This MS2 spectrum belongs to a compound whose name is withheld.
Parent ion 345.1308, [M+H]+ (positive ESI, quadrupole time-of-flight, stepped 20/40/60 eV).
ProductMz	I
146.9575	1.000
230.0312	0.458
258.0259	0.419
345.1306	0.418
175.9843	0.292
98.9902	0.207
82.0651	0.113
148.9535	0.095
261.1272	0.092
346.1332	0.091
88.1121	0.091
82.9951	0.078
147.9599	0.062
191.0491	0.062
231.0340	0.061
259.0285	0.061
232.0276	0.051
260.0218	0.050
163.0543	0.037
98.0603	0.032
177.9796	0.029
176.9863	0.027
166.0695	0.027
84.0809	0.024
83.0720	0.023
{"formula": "C15H24N2O3S2", "groups": "amide, sulfonamide, piperidine, thiophene", "name": "N-(pentan-3-yl)-1-(thiophene-2-sulfonyl)piperidine-4-carboxamide", "smiles": "C1CN(S(=O)(=O)c2cccs2)CCC1C(=O)NC(CC)CC"}
